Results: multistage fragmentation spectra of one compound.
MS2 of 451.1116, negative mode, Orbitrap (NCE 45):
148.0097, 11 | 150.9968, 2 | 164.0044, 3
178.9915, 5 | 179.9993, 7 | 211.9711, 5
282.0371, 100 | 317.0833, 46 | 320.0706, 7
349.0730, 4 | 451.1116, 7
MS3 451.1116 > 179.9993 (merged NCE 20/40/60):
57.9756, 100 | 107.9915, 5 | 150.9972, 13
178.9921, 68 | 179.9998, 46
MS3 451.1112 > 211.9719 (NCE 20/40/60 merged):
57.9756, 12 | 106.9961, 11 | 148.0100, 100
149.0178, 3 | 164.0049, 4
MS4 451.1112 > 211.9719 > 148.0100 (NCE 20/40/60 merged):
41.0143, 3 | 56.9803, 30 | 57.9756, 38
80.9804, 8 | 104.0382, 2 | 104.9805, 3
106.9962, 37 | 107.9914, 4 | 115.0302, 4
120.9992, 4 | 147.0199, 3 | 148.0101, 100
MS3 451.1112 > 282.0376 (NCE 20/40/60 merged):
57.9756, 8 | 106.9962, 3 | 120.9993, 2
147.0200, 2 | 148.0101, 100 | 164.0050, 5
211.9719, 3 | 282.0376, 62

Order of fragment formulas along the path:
C19H23N4O5S2- -(C12H19N2O3)-> C7H4N2O2S2- -(O2S)-> C7H4N2S-
C19H23N4O5S2- -(C8H11NO3)-> C11H12N3O2S2-
Q: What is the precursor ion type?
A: [M-H]-
Q: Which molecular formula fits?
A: C19H24N4O5S2
Q: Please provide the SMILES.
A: C1C(C(=O)Nc2nc3ccc(S(=O)(=O)N4CCCC4)cc3s2)CC(=O)N1CCOC
